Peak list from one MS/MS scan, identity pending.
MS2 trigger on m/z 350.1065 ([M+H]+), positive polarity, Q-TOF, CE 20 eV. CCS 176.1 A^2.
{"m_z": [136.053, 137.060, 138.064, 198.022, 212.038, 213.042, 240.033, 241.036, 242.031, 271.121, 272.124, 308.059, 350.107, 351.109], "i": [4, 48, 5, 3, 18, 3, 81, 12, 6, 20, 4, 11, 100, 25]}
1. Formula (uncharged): C17H19NO5S
2. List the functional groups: amide, benzene ring, furan
3. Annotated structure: CC(C)c1ccoc1C(=O)N1CCOc2ccc(S(C)(=O)=O)cc21
4. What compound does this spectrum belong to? 6-methanesulfonyl-4-[3-(propan-2-yl)furan-2-carbonyl]-3,4-dihydro-2H-1,4-benzoxazine
